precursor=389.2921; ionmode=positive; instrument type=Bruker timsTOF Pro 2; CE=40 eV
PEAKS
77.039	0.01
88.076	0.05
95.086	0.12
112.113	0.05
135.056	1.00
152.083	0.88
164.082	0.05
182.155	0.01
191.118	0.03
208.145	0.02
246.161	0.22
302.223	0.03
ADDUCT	[M+H]+
FORMULA	C22H36N4O2
SMILES	CC(C)(C)n1nc(C(=O)NCC2(N3CCOCC3)CCCCC2)cc1C1CC1
